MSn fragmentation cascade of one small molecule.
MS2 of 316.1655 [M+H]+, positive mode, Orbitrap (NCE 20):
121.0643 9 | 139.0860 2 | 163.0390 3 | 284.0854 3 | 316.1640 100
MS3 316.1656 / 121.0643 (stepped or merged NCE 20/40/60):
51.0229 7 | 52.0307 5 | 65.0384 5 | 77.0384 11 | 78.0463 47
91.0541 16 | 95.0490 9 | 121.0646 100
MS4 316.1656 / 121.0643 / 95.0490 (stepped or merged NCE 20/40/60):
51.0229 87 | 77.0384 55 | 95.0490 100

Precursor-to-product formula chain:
C17H22N3O3+, minus C9H13N3O2 gives C8H9O+, minus C2H2 gives C6H7O+
Assigned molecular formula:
C17H21N3O3
Structure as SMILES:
COc1ccc(CNC(=O)Cn2cnc(C(C)C)cc2=O)cc1
